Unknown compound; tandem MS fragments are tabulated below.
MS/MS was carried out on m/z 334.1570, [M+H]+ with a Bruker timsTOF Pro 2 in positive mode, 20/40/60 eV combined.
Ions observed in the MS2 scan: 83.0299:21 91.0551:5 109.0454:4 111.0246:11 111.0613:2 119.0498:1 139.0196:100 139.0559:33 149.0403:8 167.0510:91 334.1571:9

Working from [M+H]+: M = 334.1570 - 1.0073 = 333.1497 Da.
formula_candidates=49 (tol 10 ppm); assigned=C17H20FN3O3; error=+2.6 ppm; rdbe=9
Key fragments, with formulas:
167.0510 C9H8FO2+, loss of C8H13N3O
139.0559 C8H8FO+, loss of C9H13N3O2
139.0196 C7H4FO2+, loss of C10H17N3O
111.0246 C6H4FO+, loss of C11H17N3O2
83.0299 C5H4F+, loss of C12H17N3O3
Which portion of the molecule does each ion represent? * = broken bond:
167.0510 *C(=O)c1cccc(F)c1OCC
139.0559 *c1cccc(F)c1OCC
139.0196 *Oc1c(F)cccc1C(*)=O
111.0246 *Oc1c(*)cccc1F
The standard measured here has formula C17H20FN3O3 and structure c1ccc(F)c(OCC)c1C(=O)Nc1cc(C2CCOCC2)[nH]n1.
